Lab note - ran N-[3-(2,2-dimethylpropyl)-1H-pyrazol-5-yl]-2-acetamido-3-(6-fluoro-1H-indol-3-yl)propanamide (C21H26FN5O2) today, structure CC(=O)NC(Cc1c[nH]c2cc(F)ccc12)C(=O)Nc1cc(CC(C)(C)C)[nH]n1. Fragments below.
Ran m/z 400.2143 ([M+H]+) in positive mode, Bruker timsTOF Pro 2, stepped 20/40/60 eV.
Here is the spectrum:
[148.0568:49]; [150.0724:105]; [154.1352:1000]; [177.0835:264]; [219.0936:80]; [235.1567:102]; [382.2048:72]; [400.2154:66]
